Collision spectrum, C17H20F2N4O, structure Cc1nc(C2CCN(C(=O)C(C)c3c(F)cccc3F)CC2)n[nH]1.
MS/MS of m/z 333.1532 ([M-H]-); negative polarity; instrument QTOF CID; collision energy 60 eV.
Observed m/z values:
30-100%: m/z 108.057 [C5H6N3-] / 163.099 [C8H11N4-] / 165.115 [C8H13N4-]
5-30%: m/z 121.065 [C8H9O-] / 134.072 [C7H8N3-] / 135.069 / 149.029 / 164.051 [C9H7FNO-]
0-5%: m/z 96.057 / 136.087 [C7H10N3-] / 136.090
CCS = 183.1
